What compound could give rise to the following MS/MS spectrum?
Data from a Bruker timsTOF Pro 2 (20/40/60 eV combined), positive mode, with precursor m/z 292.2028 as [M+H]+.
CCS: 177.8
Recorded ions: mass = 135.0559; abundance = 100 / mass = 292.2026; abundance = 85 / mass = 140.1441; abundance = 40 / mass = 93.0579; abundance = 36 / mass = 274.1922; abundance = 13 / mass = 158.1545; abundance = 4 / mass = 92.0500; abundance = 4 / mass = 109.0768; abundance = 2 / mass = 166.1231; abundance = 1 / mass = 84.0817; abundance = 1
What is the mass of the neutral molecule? 291.1947. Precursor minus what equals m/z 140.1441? C7H8N2O2. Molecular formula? C16H25N3O2. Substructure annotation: alcohol; urea; pyridine; piperidine. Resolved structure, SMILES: CC(C)(C)C1CCN(C(=O)NCc2cccnc2)CC1O.
